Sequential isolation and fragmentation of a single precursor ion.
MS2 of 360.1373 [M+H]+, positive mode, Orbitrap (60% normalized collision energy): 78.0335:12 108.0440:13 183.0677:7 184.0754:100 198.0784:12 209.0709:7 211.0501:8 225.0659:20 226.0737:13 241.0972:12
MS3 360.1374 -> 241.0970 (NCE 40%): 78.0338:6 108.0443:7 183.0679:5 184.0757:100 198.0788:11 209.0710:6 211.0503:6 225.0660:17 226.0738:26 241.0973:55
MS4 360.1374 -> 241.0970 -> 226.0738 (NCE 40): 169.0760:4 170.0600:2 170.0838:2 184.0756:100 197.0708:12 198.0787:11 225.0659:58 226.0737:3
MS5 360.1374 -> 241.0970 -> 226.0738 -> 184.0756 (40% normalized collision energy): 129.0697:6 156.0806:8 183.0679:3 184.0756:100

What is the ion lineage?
C18H22N3O3S+ -(C4H9NOS)-> C14H13N2O2+ -(CH3)-> C13H10N2O2+ -(CNO)-> C12H10NO+
Question: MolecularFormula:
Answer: C18H21N3O3S
Question: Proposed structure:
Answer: COc1cccnc1C(=O)Nc1cccc(CN=S2(=O)CCCC2)c1
